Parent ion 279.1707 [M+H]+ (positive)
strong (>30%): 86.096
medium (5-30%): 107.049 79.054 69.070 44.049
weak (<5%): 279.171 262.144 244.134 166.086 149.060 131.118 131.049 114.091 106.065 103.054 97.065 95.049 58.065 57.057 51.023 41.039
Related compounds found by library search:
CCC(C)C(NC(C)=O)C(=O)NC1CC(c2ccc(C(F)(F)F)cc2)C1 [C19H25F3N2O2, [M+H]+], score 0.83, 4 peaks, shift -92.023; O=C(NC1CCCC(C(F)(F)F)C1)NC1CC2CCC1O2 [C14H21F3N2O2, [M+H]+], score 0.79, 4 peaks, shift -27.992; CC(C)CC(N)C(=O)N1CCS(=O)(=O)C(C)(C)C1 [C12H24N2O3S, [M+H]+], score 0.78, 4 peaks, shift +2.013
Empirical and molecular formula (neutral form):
C15H22N2O3
For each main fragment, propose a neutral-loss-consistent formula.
86.096 C5H12N+, 79.054 C6H7+, 69.070 C5H9+
Known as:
3-(2-amino-2-ethylbutanamido)-3-phenylpropanoic acid
SMILES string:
CCC(N)(CC)C(=O)NC(CC(=O)O)c1ccccc1
MS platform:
Orbitrap ID-X, MSn scans merged into one pseudo-MS2
Collision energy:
NCE 20/30/40/60 merged
